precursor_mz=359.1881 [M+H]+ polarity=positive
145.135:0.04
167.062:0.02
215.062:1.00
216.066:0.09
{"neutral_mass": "358.1805", "formula": "C19H23FN4O2", "fragments": "215.062 C12H8FN2O+; 145.135 C7H17N2O+", "groups": "amide; tertiary amine; aniline nitrogen; benzene ring; pyridine; morpholine; aryl fluoride", "smiles": "CN(C)CC1CN(C(=O)c2cccnc2Nc2ccccc2F)CCO1", "instrument": "Bruker timsTOF Pro 2", "collision_energy": "40 eV", "ccs": "180.9"}
